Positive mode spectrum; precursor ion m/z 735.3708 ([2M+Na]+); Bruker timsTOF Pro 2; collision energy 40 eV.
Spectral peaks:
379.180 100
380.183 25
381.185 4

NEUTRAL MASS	356.1900
FORMULA	C21H25FN2O2
